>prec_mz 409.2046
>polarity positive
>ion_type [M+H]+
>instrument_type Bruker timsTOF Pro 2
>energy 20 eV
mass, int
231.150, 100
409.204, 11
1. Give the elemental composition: C23H25FN4O2
2. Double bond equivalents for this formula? 13
3. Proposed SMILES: Cc1ccc(-c2noc(C(C)N3CCCC(C(=O)Nc4ccccc4)C3)n2)cc1F
